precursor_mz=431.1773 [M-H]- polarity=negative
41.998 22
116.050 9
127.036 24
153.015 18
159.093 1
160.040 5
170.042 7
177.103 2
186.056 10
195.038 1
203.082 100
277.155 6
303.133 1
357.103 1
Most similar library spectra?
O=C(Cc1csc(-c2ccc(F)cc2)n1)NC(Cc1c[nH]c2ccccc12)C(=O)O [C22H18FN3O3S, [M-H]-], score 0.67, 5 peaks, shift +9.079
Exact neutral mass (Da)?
432.1861
What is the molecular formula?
C23H26F2N2O4
In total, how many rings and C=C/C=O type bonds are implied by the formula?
11
Translate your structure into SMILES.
CC(NC(=O)Cc1cc(F)cc(F)c1)C(=O)NC(C(=O)OC(C)(C)C)c1ccccc1
What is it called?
dapt
Instrument:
Orbitrap ID-X
Collision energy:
30% (normalized)
